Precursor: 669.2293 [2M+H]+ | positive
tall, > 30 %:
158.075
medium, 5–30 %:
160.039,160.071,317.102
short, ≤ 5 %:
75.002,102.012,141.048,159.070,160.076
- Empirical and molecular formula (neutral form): C15H18N4O3S
- Peak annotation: 160.039 C9H6NO2+; 158.075 C6H12N3S+
- In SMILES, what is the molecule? CC(C)(C)c1nnc(NC(=O)NCc2cccc(C(=O)O)c2)s1
- Best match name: 3-({[(5-tert-butyl-1,3,4-thiadiazol-2-yl)carbamoyl]amino}methyl)benzoic acid
- MS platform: Bruker timsTOF Pro 2
- Collision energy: 60 eV
- CCS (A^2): 264.2
